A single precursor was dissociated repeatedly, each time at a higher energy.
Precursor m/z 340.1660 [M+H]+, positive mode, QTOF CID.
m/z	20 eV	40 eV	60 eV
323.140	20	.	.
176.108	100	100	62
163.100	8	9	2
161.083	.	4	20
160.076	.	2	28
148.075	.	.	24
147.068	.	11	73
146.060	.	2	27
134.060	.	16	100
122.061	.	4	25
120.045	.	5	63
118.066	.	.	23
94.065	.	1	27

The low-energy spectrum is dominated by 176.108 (C11H14NO+), the high-energy spectrum by 134.060 (C8H8NO+).
1. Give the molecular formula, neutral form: C19H21N3O3
2. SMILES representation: CCC1CN(CC(=O)Nc2ccccc2C(N)=O)c2ccccc2O1
